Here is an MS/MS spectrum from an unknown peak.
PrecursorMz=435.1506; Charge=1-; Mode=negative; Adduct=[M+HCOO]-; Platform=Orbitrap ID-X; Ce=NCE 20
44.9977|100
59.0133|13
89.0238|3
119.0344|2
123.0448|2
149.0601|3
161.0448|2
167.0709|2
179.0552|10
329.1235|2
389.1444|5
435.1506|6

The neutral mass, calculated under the [M+HCOO]- assumption, is 435.1506 - 44.9982 = 390.1524 Da.
57 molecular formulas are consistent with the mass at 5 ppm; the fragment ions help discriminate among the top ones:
C11H19FN10O5 0.0 ppm, 100%
C17H26O10 -0.5 ppm, 100%
C12H23N8O5P -1.3 ppm, 100%
C18H30O5S2 -2.7 ppm, 100%
C14H18N10O4 +2.9 ppm, 100%
Equal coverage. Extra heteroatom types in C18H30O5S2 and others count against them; C17H26O10 stands (-0.5 ppm, RDBE 5).
Annotated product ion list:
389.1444 C17H25O10-, loss of formic acid from the adduct (CH2O2)
179.0552 C6H11O6-, loss of C12H16O6
149.0601 C9H9O2-, loss of C9H18O10
59.0133 C2H3O2-, loss of C16H24O10; acetate or sugar cross-ring ion
44.9977 CHO2-, loss of C17H26O10
The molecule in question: reptoside (C17H26O10), SMILES CC(=O)OC1(C)CCC2(O)C=COC(OC3OC(CO)C(O)C(O)C3O)C21.
NPClassifier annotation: Terpenoids / Monoterpenoids
